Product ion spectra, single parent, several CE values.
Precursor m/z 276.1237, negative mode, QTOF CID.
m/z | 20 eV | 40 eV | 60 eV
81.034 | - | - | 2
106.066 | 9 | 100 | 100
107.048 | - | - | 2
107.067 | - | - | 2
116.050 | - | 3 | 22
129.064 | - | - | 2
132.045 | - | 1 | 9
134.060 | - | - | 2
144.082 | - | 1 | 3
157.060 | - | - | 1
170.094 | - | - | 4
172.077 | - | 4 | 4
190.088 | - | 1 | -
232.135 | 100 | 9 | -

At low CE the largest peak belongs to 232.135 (C14H18NO2-); by high CE, 106.066 (C7H8N-) is largest.
{"adduct": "[M-H]-", "fragments": "232.135 C14H18NO2-, 116.050 C8H6N-, 106.066 C7H8N-", "formula": "C15H19NO4", "smiles": "c1ccc(CC(=O)O)c(NC(=O)C2OC(C)CC2C)c1"}
